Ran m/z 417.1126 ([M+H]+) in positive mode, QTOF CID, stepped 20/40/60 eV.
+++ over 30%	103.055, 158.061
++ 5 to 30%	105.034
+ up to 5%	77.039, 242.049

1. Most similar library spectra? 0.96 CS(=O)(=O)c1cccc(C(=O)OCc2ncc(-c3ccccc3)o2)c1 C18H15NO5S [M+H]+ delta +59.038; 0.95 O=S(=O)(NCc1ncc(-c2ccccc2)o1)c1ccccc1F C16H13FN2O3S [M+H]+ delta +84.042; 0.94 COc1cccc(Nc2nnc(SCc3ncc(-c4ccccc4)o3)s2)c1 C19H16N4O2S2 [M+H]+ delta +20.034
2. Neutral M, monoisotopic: 416.1042
3. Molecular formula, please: C20H20N2O6S
4. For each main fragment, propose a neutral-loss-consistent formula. 158.061 C10H8NO+; 105.034 C7H5O+; 77.039 C6H5+
5. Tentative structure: COc1ccc(C(=O)OCc2ncc(-c3ccccc3)o2)cc1S(=O)(=O)N(C)C
